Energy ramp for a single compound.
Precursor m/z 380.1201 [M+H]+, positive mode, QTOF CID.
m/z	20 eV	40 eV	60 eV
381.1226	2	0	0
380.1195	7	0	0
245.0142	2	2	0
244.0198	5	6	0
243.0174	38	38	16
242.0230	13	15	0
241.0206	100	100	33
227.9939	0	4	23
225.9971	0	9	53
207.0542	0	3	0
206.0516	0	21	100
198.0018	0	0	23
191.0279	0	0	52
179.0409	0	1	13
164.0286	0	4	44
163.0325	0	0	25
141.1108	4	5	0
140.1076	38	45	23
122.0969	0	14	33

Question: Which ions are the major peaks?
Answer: 241.0206 C10H10ClN2OS+, 225.9971 C12H4NO2S+, 191.0279 C9H7N2OS+, 163.0325 C8H7N2S+, 140.1076 C8H14NO+, 122.0969 C8H12N+
Question: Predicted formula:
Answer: C18H22ClN3O2S
Question: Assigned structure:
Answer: N(C(=O)CCC1CCNCC1)c1nc(-c2ccc(OC)c(Cl)c2)cs1
Question: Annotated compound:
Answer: N-[4-(3-chloro-4-methoxyphenyl)-1,3-thiazol-2-yl]-3-(piperidin-4-yl)propanamide
